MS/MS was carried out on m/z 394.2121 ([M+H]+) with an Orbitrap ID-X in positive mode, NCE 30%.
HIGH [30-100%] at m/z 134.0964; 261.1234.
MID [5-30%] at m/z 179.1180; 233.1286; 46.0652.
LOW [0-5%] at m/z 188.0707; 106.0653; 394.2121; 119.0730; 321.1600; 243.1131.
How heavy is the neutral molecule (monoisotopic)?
393.2052
Top-ranked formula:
C23H27N3O3
Number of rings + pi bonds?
12
What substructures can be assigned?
amide; lactam; benzene ring
Name:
N-{4-[(dimethylcarbamoyl)methyl]phenyl}-1-(2-ethylphenyl)-5-oxopyrrolidine-3-carboxamide
In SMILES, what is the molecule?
CCc1ccccc1N1CC(C(=O)Nc2ccc(CC(=O)N(C)C)cc2)CC1=O
